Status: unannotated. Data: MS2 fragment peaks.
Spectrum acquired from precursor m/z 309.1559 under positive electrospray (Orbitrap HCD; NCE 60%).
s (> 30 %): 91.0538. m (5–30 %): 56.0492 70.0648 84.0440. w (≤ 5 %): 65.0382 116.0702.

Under [M+H]+, neutral M equals 309.1559 - 1.0073 = 308.1486 Da.
14 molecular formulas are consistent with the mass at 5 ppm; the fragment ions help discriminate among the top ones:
C14H20N4O4 +0.5 ppm, 100%
C12H22F2N4OS +1.2 ppm, 98%
C15H16N8 -3.8 ppm, 81%
C17H19F3N2 -4.6 ppm, 81%
C15H21FN4S +5.0 ppm, 81%
C12H22F2N4OS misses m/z 116.0702; C14H20N4O4 gets it as C5H10NO2+.
Fragments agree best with C14H20N4O4, which has 7 rings plus double bonds and a +0.5 ppm error.
Assigned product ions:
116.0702 C5H10NO2+, loss of C9H11N3O2
91.0538 C7H7+, loss of C7H14N4O4; benzyl/tropylium
84.0440 C4H6NO+, loss of C10H15N3O3
70.0648 C4H8N+, loss of C10H13N3O4
56.0492 C3H6N+, loss of C11H15N3O4
For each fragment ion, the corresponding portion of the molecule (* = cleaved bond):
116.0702 *CCCC(N*)C(=O)O
91.0538 *Cc1ccccc1
The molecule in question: (2S)-5-carbamimidamido-2-(phenylmethoxycarbonylamino)pentanoic acid (C14H20N4O4), SMILES NC(N)=NCCCC(NC(=O)OCc1ccccc1)C(=O)O.
Which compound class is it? Benzenoids > Benzene and substituted derivatives > Benzyloxycarbonyls
